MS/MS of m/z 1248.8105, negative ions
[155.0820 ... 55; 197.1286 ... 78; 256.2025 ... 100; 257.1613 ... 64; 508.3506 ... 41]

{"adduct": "[M+Cl]-", "formula": "C63H111N11O12", "class": "Peptidomimetics / Peptoid-peptide hybrids", "name": "Voclosporin", "smiles": "C=CC=CCC(C)C(O)C1C(=O)NC(CC)C(=O)N(C)CC(=O)N(C)C(CC(C)C)C(=O)NC(C(C)C)C(=O)N(C)C(CC(C)C)C(=O)NC(C)C(=O)NC(C)C(=O)N(C)C(CC(C)C)C(=O)N(C)C(CC(C)C)C(=O)N(C)C(C(C)C)C(=O)N1C", "instrument": "Orbitrap ID-X", "collision_energy": "NCE 30%"}
